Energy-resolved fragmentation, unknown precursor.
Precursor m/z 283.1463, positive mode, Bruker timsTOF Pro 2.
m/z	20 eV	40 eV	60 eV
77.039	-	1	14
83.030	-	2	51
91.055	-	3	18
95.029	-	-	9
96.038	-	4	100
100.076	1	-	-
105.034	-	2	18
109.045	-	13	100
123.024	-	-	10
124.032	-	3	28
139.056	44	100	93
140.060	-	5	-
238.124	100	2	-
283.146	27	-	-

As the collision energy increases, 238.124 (C13H17FNO2+) gives way to 109.045 (C7H6F+) as the dominant ion.
ADDUCT	[M+H]+
FRAGMENTS	238.124 C13H17FNO2+, 139.056 C8H8FO+, 124.032 C7H5FO+, 109.045 C7H6F+, 105.034 C7H5O+, 96.038 C6H5F+, 83.030 C5H4F+, 77.039 C6H5+
FORMULA	C14H19FN2O3
SMILES	COc1cccc(CN2CCOC(C)C2C(N)=O)c1F
